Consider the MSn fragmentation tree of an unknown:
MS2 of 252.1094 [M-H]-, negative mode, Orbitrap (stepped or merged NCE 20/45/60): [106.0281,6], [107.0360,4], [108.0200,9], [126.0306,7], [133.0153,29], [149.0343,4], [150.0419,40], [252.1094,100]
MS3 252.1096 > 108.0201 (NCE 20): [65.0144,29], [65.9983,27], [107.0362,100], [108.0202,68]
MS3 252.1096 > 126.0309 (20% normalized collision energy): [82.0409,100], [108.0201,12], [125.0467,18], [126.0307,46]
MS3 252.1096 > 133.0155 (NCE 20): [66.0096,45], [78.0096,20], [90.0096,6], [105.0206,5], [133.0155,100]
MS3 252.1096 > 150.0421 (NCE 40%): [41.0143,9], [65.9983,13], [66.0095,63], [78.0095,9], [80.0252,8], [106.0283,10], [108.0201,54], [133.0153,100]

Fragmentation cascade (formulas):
C10H14N5O3- -(C5H13NO2)-> C5HN4O-
C10H14N5O3- -(C5H10O2)-> C5H4N5O-
- Which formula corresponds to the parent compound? C10H15N5O3
- What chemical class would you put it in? Organoheterocyclic compounds / Imidazopyrimidines
- Report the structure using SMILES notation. Nc1nc(=O)c2ncn(CC(CO)CCO)c2[nH]1
- Name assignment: Omaciclovir
